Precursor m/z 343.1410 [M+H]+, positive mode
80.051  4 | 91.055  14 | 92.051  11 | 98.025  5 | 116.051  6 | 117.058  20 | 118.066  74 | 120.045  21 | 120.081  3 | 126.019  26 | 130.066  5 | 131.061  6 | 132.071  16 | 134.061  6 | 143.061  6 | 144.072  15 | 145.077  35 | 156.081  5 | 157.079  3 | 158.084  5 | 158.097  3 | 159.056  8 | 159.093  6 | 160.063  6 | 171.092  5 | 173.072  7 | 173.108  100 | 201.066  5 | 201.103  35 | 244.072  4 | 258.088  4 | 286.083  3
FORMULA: C17H18N4O4
PRECURSOR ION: C17H19N4O4+
FRAGMENTS: 201.103 C12H13N2O+; 173.108 C11H13N2+; 145.077 C9H9N2+; 126.019 C5H4NO3+; 118.066 C8H8N+
RDBE: 11
SMILES: COc1cc(C(=O)NC2CC(=O)N(C3CC3)C2c2cccnc2)on1
NAME: N-[(2S,3R)-1-cyclopropyl-5-oxo-2-(pyridin-3-yl)pyrrolidin-3-yl]-3-methoxy-1,2-oxazole-5-carboxamide
INSTRUMENT: Bruker timsTOF Pro 2
COLLISION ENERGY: 40 eV
CCS: 189.2
